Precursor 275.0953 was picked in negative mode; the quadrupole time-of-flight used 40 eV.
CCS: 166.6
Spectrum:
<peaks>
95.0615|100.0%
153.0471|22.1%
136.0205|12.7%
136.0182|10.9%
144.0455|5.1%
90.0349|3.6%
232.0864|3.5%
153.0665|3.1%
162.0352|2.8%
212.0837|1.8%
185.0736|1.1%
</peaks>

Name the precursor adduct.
[M-H]-
Elemental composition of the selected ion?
C13H12FN4O2-
Deduce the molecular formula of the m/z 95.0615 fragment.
C5H7N2-
Formula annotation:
C13H13FN4O2
Top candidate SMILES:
Cc1c(C(=O)Nc2ccc(F)c(C(N)=O)c2)cnn1C
